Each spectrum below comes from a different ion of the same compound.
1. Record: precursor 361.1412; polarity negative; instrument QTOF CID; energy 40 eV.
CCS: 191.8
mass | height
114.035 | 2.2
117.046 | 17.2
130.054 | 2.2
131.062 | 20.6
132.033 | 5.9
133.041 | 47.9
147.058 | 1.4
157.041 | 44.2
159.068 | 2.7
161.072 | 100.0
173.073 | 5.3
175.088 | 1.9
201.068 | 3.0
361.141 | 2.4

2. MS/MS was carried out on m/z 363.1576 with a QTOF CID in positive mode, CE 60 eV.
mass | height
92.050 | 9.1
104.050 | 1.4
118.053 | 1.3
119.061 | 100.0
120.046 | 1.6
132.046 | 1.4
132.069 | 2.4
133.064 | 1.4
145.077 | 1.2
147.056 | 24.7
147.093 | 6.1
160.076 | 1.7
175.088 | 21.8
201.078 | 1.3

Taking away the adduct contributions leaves 362.1485 from 361.1412 as [M-H]-; 362.1503 from 363.1576 as [M+H]+.
1. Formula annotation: C19H18N6O2
2. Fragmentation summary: from the [M-H]- precursor, 161.072 C9H9N2O-; 157.041 C9H5N2O-; 133.041 C7H5N2O-; 131.062 C8H7N2-; 117.046 C7H5N2-
3. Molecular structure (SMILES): CCn1c(=O)n(CC(=O)Nc2cccc(-n3ccnn3)c2)c2ccccc21
4. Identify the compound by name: 2-(3-ethyl-2-oxo-2,3-dihydro-1H-1,3-benzodiazol-1-yl)-N-[3-(1H-1,2,3-triazol-1-yl)phenyl]acetamide
